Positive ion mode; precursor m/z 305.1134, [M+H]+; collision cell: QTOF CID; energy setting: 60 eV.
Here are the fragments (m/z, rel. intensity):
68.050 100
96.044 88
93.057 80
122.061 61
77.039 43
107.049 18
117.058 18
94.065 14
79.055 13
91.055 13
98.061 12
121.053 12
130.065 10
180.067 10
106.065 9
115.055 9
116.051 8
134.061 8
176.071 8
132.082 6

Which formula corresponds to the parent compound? C15H16N2O5
Suggested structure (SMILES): Cc1nc(C)c(C(=O)Nc2ccc(OCC(=O)O)cc2C)o1
